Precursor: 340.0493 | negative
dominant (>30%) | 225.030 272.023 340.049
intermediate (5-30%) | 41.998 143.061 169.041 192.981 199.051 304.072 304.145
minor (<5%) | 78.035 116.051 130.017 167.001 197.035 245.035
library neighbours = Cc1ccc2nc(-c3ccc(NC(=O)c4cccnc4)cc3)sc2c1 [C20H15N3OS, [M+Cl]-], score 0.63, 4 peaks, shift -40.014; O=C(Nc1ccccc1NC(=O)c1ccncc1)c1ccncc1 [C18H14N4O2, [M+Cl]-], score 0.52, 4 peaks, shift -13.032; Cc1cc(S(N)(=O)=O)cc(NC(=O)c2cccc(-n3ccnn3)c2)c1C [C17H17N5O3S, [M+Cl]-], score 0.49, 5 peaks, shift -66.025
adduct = [M-H]-
candidate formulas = C15H14ClF2N3S (+0.2 ppm), C17H12ClN3O3 (-0.4 ppm), C10H18Cl2N5O2P (-2.8 ppm), C15H16FNO3S2 (+3.0 ppm), C17H15Cl2F2N (+4.7 ppm); 45 CHNOPSFCl formulas within 5 ppm
formula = C17H12ClN3O3
precursor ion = C17H11ClN3O3-
rdbe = 13
groups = amide, benzene ring, pyridine, furan, aryl chloride
smiles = O=C(Nc1ccc(NC(=O)c2ccco2)c(Cl)c1)c1cccnc1
instrument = Orbitrap ID-X, MSn scans merged into one pseudo-MS2
collision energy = NCE 20/40/45/60 merged
